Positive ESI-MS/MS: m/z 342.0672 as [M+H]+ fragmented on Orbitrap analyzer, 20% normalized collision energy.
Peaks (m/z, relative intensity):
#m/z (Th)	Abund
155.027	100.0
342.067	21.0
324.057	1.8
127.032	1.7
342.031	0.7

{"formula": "C14H16ClN3O3S", "groups": "amide, methoxy, thioether, benzene ring, imidazole, aryl chloride", "smiles": "COc1cc(OC)c(NC(=O)CSc2nccn2C)cc1Cl"}
